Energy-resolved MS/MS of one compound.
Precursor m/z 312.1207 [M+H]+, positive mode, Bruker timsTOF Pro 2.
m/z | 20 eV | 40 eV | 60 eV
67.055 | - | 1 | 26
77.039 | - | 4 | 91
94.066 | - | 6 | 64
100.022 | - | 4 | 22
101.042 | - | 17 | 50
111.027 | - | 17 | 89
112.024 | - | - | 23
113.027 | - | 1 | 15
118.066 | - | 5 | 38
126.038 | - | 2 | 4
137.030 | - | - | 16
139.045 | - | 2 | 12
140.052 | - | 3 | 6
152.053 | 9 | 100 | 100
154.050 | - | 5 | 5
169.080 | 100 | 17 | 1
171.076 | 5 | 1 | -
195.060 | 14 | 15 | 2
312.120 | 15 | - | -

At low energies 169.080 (C8H13N2S+) dominates the spectrum; 152.053 (C8H10NS+) does so at high energies.
- Empirical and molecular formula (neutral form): C14H21N3OS2
- Proposed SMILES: Cc1nc(C2CCCN2C(=O)NCC2CCSC2)cs1
